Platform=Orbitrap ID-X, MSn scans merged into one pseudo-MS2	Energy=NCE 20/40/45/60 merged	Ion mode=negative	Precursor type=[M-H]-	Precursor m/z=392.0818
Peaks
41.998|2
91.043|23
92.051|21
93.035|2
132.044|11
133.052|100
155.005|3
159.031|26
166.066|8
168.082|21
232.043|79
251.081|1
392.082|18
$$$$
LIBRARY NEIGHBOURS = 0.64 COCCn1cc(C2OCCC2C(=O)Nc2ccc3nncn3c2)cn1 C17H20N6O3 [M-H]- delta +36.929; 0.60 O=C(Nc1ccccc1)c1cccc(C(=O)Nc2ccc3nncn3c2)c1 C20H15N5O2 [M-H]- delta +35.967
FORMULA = C19H15N5O3S
FRAGMENTS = 232.043 C12H10NO2S-, 159.031 C7H3N4O-, 155.005 C6H5NO2S-, 133.052 C6H5N4-, 132.044 C6H4N4-, 92.051 C6H6N-, 91.043 C6H5N-
SMILES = c12ccncc1[nH]c(NC(=O)c1ccc(NS(=O)(=O)c3ccccc3)cc1)n2
